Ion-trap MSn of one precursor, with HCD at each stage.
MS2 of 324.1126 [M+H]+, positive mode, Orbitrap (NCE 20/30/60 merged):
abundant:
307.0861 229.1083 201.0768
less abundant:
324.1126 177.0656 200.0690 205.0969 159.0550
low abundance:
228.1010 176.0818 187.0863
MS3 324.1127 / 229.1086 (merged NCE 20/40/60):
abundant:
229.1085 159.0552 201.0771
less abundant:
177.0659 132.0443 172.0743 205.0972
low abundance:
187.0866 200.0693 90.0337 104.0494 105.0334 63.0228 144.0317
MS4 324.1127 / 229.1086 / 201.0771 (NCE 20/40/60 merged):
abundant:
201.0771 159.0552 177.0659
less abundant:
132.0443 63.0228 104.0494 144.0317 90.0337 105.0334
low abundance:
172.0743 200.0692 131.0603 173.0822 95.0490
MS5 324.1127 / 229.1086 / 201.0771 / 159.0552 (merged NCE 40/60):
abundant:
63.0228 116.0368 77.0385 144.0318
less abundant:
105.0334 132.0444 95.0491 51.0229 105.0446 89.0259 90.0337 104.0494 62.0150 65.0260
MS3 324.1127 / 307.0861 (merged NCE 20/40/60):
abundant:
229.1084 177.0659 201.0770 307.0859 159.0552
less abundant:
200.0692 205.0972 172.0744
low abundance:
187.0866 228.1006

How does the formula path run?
C13H18N5O3S+, minus CH5NO2S gives C12H13N4O+, minus C2H4 gives C10H9N4O+, minus CH2N2 gives C9H7N2O+
C13H18N5O3S+, minus H3N gives C13H15N4O3S+
{"formula": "C13H17N5O3S", "smiles": "CCOc1ccc2nc(NC(N)=NS(C)(=O)=O)nc(C)c2c1"}
